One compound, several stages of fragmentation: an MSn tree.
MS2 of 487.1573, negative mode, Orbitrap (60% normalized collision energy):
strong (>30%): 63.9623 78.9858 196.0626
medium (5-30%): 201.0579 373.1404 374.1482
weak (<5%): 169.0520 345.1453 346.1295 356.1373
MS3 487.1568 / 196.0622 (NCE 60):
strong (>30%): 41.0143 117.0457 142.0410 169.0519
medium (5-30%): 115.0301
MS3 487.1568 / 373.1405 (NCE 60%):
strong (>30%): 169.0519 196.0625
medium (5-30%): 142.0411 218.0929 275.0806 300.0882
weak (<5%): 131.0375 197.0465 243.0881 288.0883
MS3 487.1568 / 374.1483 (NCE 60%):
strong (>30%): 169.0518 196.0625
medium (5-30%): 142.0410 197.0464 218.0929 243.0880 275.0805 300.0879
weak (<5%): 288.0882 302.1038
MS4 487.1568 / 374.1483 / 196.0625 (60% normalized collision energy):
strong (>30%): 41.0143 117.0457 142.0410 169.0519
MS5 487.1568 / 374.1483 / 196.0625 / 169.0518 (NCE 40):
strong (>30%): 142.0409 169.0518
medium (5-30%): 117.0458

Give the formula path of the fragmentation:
C22H24FN6O4S-, minus C2H7FO2S gives C20H17N6O2-
1. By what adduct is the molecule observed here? [M-H]-
2. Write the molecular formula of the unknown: C22H25FN6O4S
3. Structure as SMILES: c1(Nc2ncc(F)c(Nc3ccccc3NS(C)(=O)=O)n2)ccc(N2CCOCC2)cc1OC
